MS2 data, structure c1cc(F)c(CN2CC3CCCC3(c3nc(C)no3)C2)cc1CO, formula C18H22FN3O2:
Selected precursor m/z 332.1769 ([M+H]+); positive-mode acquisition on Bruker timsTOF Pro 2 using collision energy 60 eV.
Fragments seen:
75.024;4
81.071;3 = C6H9+
83.029;8
91.055;51 = C7H7+
95.030;17 = C6H4F+
96.037;10 = C6H5F+
101.039;8
109.045;68 = C7H6F+
111.061;7 = C7H8F+
119.050;6
121.045;4 = C8H6F+
122.053;4 = C8H7F+
137.040;10 = C8H6FO+
139.056;100 = C8H8FO+
